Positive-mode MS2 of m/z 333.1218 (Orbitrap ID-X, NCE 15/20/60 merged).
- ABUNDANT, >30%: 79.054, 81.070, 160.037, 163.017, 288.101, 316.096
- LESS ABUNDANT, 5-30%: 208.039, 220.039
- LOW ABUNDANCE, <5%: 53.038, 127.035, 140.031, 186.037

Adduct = [M+H]+
Formula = C15H16F4N2O2
Smiles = NC(=O)C1(CNC(=O)C(F)(F)c2c(F)cccc2F)CCCC1
